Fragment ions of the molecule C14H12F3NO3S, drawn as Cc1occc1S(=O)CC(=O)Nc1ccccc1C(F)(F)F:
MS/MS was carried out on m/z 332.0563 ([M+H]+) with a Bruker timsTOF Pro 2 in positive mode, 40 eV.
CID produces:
Tall at m/z 129.0008 [C5H5O2S+],134.0607,168.0262,187.9984.
Medium at m/z 97.0287,113.0059 [C5H5OS+],146.0062,150.0359,154.0472,161.0454,166.0130,172.0031,182.0419,186.0189,192.0094,202.0481 [C9H7F3NO+].
Short at m/z 141.0392,160.0374 [C7H5F3N+],163.0439,166.0470.
CCS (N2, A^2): 164.3
